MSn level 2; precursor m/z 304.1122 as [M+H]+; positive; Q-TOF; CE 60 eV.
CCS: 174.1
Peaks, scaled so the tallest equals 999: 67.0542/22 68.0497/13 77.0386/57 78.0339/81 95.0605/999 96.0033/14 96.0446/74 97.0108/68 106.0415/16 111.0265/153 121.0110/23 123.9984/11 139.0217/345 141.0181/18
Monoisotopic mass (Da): 303.1041
Identify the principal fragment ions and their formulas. 139.0217 C7H7OS+; 111.0265 C6H7S+; 97.0108 C5H5S+; 95.0605 C5H7N2+; 78.0339 C5H4N+
Which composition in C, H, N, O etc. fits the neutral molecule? C15H17N3O2S
What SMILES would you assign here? C(CC(=O)Nc1ccncc1)NC(=O)c1sccc1CC
